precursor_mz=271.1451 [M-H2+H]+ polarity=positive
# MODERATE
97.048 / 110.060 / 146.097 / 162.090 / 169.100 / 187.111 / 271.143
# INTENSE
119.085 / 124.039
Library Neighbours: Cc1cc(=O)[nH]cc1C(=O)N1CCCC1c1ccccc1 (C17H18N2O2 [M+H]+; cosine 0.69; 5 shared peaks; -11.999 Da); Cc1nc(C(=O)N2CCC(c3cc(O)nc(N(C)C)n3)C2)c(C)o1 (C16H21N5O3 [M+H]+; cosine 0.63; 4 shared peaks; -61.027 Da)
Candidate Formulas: C15H25ClO2 (-3.1 ppm), C16H20N2O2 (+3.7 ppm), C11H18F2N6 (-9.7 ppm); 15 CHNOPSFCl formulas within 10 ppm
Formula: C16H20N2O2
Fragments: 146.097 C10H12N+; 124.039 C6H6NO2+; 119.085 C9H11+
Rdbe: 8
Groups: amide, benzene ring
Smiles: CCc1ncoc1C(=O)N(C)CCc1ccccc1C
Instrument: Bruker timsTOF Pro 2
Collision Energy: 20 eV
